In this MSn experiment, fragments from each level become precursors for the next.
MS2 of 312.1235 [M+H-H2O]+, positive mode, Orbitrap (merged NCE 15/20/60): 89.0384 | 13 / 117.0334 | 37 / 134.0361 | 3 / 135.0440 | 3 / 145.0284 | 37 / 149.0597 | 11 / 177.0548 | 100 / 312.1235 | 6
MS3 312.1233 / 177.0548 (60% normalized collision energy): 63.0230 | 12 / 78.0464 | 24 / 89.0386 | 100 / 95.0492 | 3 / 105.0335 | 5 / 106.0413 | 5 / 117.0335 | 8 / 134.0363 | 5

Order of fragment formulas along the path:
C18H18NO4+, minus C8H9NO gives C10H9O3+
- Determine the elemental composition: C18H19NO5
- How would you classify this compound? Phenylpropanoids and polyketides > Cinnamic acids and derivatives > Hydroxycinnamic acids and derivatives
- Compound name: N-Feruloyloctopamine
- Structure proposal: COc1cc(C=CC(=O)NCC(O)c2ccc(O)cc2)ccc1O
- Where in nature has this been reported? Solanum melongena, Caroxylon tetrandrum, Solanum tuberosum, Antidesma pentandrum, among others
